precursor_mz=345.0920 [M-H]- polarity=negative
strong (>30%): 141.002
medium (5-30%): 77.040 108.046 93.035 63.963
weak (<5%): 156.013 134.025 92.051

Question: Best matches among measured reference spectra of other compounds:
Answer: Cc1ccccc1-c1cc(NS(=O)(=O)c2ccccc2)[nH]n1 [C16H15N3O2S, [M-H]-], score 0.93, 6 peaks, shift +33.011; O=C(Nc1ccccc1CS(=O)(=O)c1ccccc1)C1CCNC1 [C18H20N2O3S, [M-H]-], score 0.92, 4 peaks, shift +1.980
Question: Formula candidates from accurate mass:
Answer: C17H18N2O4S (+1.6 ppm), C10H15F5N6S (-1.8 ppm), C14H22ClF3O2S (+3.4 ppm), C16H23ClO4S (-3.7 ppm); 94 CHNOPSFCl formulas within 10 ppm
Question: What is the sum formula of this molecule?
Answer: C17H18N2O4S
Question: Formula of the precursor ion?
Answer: C17H17N2O4S-
Question: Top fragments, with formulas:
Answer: 156.013 C6H6NO2S-; 141.002 C6H5O2S-; 108.046 C6H6NO-; 93.035 C6H5O-; 77.040 C6H5-; 63.963 O2S-
Question: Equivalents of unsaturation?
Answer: 10
Question: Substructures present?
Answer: amide; phenol; sulfonamide; benzene ring; pyrrolidine
Question: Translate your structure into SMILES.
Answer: O=C(Nc1ccccc1O)C1CCCN1S(=O)(=O)c1ccccc1
Question: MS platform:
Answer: Bruker timsTOF Pro 2
Question: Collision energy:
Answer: 40 eV
Question: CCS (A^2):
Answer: 172.1
